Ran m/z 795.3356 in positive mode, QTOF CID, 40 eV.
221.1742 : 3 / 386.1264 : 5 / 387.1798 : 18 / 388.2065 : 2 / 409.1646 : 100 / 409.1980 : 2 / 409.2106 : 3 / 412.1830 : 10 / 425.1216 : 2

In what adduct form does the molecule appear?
[2M+Na]+
What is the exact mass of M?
386.1743
Neutral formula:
C23H22N4O2
What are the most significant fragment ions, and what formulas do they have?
409.1646 C23H22N4NaO2+
